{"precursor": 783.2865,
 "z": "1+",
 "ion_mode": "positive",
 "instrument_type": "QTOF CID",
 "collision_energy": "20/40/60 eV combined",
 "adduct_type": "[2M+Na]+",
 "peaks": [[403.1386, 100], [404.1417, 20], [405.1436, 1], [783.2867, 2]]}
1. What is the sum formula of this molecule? C20H20N4O4
